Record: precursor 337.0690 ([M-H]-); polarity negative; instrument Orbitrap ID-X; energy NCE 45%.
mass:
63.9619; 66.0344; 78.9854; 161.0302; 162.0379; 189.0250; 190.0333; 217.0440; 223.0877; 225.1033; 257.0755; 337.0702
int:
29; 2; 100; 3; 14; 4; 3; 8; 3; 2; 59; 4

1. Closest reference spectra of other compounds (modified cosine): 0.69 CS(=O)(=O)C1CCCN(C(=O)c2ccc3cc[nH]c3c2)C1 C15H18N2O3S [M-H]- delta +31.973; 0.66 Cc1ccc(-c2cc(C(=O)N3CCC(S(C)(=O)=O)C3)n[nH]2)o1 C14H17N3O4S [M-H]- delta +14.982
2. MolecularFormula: C15H18N2O3S2
3. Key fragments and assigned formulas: 257.0755 C14H13N2OS-; 217.0440 C11H9N2OS-; 162.0379 C9H8NS-; 78.9854 CH3O2S-; 63.9619 O2S-
4. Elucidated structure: O=C(c1c[nH]cc1-c1ccc(C)s1)N1CCC(S(C)(=O)=O)C1
